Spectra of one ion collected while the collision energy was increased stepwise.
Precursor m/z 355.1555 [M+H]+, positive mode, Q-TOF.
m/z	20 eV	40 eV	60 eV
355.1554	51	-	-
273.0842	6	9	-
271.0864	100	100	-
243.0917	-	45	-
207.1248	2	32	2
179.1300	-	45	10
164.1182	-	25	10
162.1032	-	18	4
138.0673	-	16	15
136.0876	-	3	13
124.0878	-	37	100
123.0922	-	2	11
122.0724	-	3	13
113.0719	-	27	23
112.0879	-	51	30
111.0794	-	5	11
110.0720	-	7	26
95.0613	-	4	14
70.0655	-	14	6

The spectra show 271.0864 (C10H15N4O3S+) as the strongest signal at low energy, with 124.0878 (C6H10N3+) taking its place at high energy.
{"fragments": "271.0864 C10H15N4O3S+, 243.0917 C9H15N4O2S+, 207.1248 C10H15N4O+, 179.1300 C9H15N4+, 164.1182 C9H14N3+, 162.1032 C9H12N3+, 138.0673 C6H8N3O+, 136.0876 C7H10N3+", "formula": "C14H22N6O3S", "smiles": "Cc1cc(N2CCCC(NS(=O)(=O)N(C)CCC#N)C2=O)n(C)n1"}
